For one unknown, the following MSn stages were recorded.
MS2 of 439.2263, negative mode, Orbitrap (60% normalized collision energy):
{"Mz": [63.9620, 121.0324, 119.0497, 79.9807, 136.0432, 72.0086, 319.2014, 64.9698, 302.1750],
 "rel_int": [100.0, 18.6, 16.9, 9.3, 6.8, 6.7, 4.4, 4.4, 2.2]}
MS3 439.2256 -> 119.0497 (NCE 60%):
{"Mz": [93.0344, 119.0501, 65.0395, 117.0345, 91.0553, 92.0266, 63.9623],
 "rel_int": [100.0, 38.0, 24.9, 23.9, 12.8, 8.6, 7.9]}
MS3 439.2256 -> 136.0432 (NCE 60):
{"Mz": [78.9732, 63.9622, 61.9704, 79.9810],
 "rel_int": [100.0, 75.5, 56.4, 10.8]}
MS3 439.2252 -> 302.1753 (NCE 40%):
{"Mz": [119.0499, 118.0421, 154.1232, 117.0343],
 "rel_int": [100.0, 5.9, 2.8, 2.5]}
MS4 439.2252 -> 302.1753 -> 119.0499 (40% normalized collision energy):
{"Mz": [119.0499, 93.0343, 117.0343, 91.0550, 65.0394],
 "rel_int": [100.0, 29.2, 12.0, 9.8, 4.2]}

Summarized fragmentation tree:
C22H35N2O5S- -(C14H28N2O4S)-> C8H7O-
C22H35N2O5S- -(C18H25NO3)-> C4H10NO2S-
C22H35N2O5S- -(C4H11NO2S)-> C18H24NO3- -(C10H17NO2)-> C8H7O-
ADDUCT: [M-H]-
FORMULA: C22H36N2O5S
CLASS: Amino acids, peptides, and analogues
SMILES: CCCCS(=O)(=O)NC(Cc1ccc(OCCCCC2CCNCC2)cc1)C(=O)O
NAME: tirofiban
